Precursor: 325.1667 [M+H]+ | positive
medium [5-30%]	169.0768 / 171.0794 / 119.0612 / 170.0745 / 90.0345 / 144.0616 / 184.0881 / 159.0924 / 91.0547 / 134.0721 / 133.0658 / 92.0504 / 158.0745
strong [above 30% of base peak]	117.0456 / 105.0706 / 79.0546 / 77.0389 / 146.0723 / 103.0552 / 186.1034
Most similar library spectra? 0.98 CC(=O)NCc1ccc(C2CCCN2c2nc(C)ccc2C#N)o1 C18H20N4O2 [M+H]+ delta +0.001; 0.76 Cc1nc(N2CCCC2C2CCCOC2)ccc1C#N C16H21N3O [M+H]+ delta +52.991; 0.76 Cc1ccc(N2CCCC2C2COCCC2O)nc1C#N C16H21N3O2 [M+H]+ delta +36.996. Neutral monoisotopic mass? 324.1586. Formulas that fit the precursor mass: C18H20N4O2 (+2.5 ppm), C10H21F5N4O2 (+3.0 ppm), C14H28O6S (-3.8 ppm), C23H20N2 (-9.9 ppm); 34 CHNOPSFCl formulas within 10 ppm. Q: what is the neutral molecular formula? C18H20N4O2. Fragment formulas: 146.0723 C8H8N3+; 117.0456 C7H5N2+; 105.0706 C8H9+; 79.0546 C6H7+; 77.0389 C6H5+. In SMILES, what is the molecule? CC(=O)NCc1ccc(C2CCCN2c2nccc(C)c2C#N)o1. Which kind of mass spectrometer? Bruker timsTOF Pro 2. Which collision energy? 60 eV. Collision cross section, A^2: 174.7.
